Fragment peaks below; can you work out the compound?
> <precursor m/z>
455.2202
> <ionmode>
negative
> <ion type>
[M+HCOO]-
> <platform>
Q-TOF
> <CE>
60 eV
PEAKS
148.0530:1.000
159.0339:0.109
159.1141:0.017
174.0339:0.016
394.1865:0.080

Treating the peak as [M+HCOO]- leaves a neutral of 455.2202 - 44.9982 = 410.2220 Da.
Only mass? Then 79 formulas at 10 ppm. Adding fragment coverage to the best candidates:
C17H27F5N6 +0.6 ppm, 100%
C24H30N2O4 +3.5 ppm, 100%
C24H31ClN4 -4.2 ppm, 100%
C24H30N2O4 and C17H27F5N6 explain the fragments about equally well. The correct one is C24H30N2O4 (+3.5 ppm, RDBE 11).
Which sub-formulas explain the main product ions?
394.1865 C23H26N2O4-, loss of C2H5O2
148.0530 C9H8O2-, loss of C16H23N2O4
Verdict: C1(O)CCN(Cc2ccccc2CNC(=O)C2COc3ccc(OC)cc3C2)CC1 (formula C24H30N2O4).
